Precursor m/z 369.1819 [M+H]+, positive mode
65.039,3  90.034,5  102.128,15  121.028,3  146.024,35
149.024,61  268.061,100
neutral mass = 368.1736
formula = C21H24N2O4
groups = amide, benzene ring
name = N-{2-[(propan-2-yl)(propyl)carbamoyl]phenyl}-1,3-dioxaindane-4-carboxamide
smiles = CCCN(C(=O)c1ccccc1NC(=O)c1cccc2c1OCO2)C(C)C
instrument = Bruker timsTOF Pro 2
collision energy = 20/40/60 eV combined
ccs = 187.7
